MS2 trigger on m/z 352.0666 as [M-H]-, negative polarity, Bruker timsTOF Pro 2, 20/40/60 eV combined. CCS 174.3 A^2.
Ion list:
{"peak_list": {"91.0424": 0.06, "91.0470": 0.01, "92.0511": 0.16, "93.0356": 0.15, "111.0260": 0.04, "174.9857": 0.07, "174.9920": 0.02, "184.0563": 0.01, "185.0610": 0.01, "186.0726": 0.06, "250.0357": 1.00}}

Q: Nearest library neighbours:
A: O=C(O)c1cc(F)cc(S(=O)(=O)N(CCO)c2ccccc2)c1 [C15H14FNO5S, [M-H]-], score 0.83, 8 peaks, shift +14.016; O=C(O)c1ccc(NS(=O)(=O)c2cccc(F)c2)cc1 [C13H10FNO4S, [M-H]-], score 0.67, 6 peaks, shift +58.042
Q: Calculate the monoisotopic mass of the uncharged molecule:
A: 353.0733
Q: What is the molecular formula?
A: C16H16FNO5S
Q: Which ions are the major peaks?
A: 250.0357 C12H9FNO2S-, 111.0260 C6H4FO-, 92.0511 C6H6N-, 91.0424 C6H5N-
Q: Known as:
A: 2-fluoro-5-[(2-hydroxypropyl)(phenyl)sulfamoyl]benzoic acid
Q: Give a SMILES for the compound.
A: CC(O)CN(c1ccccc1)S(=O)(=O)c1ccc(F)c(C(=O)O)c1
